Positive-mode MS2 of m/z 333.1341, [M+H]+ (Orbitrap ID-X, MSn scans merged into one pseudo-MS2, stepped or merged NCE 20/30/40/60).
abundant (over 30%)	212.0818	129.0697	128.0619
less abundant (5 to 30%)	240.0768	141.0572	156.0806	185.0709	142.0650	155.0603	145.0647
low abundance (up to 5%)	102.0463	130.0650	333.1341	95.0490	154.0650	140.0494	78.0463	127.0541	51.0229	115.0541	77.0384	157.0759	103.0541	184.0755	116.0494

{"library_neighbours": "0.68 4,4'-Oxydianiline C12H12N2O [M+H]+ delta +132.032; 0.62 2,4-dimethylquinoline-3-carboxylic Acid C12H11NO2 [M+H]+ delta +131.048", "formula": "C19H16N4O2", "fragments": "240.0768 C13H10N3O2+; 212.0818 C12H10N3O+", "smiles": "c1ccccc1NC(=O)Cn1[nH]c2c(cnc3ccc(C)cc32)c1=O", "name": "2-{8-METHYL-3-OXO-2H,3H,5H-PYRAZOLO[4,3-C]QUINOLIN-2-YL}-N-PHENYLACETAMIDE"}
